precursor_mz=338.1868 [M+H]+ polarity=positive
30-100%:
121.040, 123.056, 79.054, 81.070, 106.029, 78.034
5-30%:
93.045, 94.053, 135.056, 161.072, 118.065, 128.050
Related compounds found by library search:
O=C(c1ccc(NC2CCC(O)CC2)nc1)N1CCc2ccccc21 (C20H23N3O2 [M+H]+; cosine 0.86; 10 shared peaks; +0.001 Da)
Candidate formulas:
C20H23N3O2 (+1.5 ppm), C18H28NO3P (-3.4 ppm), C14H25F2N3O4 (-5.3 ppm); 30 CHNOPSFCl formulas within 10 ppm
Neutral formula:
C20H23N3O2
What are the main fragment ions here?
123.056 C6H7N2O+, 121.040 C6H5N2O+, 79.054 C6H7+
Structure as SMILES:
O=C(c1ccc(NC2CCCCC2O)nc1)N1CCc2ccccc21
MS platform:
Bruker timsTOF Pro 2
Energy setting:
60 eV
CCS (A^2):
188.8
